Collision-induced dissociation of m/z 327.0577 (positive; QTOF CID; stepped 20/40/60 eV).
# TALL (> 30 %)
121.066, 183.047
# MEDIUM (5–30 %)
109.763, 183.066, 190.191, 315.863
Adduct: [M+H]+
Formula: C14H15ClN2O3S
Smiles: CC(NC(=O)c1cc(Cl)c[nH]1)c1ccc(S(C)(=O)=O)cc1
